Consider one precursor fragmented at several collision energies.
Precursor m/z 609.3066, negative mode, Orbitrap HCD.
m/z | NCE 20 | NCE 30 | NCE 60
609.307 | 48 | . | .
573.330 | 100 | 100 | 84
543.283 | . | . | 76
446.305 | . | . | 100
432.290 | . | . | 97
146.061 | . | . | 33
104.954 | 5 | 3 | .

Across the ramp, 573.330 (C33H44F3N2O3-) is the base peak at the low end and 446.305 (C28H39F3N-) at the high end.
State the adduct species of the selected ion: [M+Cl]-. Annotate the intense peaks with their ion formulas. 573.330 C33H44F3N2O3-, 543.283 C31H38F3N2O3-, 446.305 C28H39F3N-, 432.290 C29H38NO2-, 146.061 C9H8NO-. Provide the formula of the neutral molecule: C33H45F3N2O3. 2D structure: CC1(C)CCC2(C(=O)NCC(F)(F)F)CCC3(C)C(C(=O)CC4C5(C)C=C(C#N)C(=O)C(C)(C)C5CCC43C)C2C1. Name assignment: CDDO-dhTFEA.
